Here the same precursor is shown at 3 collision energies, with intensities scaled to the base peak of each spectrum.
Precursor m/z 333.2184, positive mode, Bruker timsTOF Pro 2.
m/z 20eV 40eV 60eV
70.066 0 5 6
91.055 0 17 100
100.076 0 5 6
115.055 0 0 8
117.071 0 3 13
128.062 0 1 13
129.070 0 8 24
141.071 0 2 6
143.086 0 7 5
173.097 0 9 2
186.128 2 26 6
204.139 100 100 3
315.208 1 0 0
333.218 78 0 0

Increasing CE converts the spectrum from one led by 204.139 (C13H18NO+) to one led by 91.055 (C7H7+).
ADDUCT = [M+H]+
FRAGMENTS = 204.139 C13H18NO+; 186.128 C13H16N+; 129.070 C10H9+; 128.062 C10H8+; 117.071 C9H9+; 91.055 C7H7+
FORMULA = C19H28N2O3
SMILES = O=C(CCN1CCCC1(CO)Cc1ccccc1)N1CCOCC1
